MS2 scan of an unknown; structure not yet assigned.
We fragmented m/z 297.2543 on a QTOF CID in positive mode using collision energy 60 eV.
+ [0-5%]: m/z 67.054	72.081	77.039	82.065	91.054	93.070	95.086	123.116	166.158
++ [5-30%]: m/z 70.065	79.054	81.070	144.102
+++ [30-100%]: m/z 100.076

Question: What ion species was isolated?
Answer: [M+H]+
Question: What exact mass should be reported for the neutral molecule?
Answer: 296.2464
Question: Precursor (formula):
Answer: C17H33N2O2+
Question: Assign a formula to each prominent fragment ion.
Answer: 144.102 C7H14NO2+, 100.076 C5H10NO+, 81.070 C6H9+, 79.054 C6H7+, 70.065 C4H8N+
Question: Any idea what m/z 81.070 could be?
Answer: C6H9+
Question: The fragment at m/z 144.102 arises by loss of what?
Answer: C10H19N
Question: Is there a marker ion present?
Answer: 100.076 = methylene-morpholinium
Question: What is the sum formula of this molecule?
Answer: C17H32N2O2
Question: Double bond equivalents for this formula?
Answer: 3
Question: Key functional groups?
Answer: alcohol; tertiary amine; morpholine
Question: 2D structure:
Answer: C(O)(CN(C)CC1C(C)=CCCC1C)CN1CCOCC1
